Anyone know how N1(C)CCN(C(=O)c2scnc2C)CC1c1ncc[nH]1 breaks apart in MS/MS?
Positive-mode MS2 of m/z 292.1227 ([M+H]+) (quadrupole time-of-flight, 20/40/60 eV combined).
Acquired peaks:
- dominant, above 30% of base peak: 126.0018 [C5H4NOS+], 224.0866 [C10H14N3OS+]
- intermediate, 5-30%: 69.0465 [C3H5N2+], 97.0772 [C5H9N2+], 98.0071 [C4H4NS+], 98.0851 [C5H10N2+], 292.1231 [C13H18N5OS+]
- minor, below 5%: 70.9965
CCS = 163.7
